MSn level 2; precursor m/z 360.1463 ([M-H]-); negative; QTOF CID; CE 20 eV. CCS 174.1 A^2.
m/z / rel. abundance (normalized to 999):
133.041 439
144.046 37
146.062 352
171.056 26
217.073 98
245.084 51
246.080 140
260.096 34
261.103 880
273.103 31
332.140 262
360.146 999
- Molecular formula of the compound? C20H19N5O2
- Structural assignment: Cc1cc2cc(CNC(=O)CCn3nnc4ccccc4c3=O)ccc2[nH]1
